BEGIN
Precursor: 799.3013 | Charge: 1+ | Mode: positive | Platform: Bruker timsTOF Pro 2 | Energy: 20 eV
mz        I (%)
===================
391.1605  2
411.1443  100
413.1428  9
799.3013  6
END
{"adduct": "[2M+Na]+", "formula": "C21H25ClN2O3", "rdbe": "10"}
